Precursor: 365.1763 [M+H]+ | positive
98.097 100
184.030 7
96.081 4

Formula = C16H24N6O2S
Groups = amide; thioether; piperidine
Smiles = C(C)(C)(C)C(=O)N1CCC(CSc2nnc3nc(O)c(C)nn23)CC1
Instrument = Bruker timsTOF Pro 2
Collision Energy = 40 eV
Ccs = 184.5
